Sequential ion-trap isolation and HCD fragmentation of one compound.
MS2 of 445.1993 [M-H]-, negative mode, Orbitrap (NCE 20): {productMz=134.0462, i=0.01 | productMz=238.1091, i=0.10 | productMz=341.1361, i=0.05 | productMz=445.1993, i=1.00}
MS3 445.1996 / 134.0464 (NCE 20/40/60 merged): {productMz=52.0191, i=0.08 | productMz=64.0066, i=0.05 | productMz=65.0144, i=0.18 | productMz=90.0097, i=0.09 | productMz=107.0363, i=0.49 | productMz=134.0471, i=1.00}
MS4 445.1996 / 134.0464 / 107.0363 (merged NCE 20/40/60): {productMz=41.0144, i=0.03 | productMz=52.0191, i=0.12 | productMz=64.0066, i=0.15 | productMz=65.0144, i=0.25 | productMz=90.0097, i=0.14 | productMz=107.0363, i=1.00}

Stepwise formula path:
C24H25N6O3-, minus C19H21NO3 gives C5H4N5-, minus CHN gives C4H3N4-
Q: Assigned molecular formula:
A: C24H26N6O3
Q: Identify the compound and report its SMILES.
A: c1nn(CCNC(=O)c2cc(OC)cc(OC)c2)c2ncnc(NCCc3ccccc3)c12
